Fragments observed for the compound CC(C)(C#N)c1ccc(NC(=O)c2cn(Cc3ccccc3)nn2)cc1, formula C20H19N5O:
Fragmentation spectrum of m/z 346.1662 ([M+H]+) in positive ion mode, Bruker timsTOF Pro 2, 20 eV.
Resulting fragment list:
- over 30%: 91.0545 [C7H7+], 186.0666 [C10H8N3O+], 250.1104 [C14H12N5+], 346.1666 [C20H20N5O+]
- 5 to 30%: 120.0811, 130.0655 [C9H8N+], 158.0600 [C10H8NO+], 229.1092 [C12H13N4O+], 290.1653, 319.1560 [C19H19N4O+]
- up to 5%: 134.0968 [C9H12N+], 201.1026
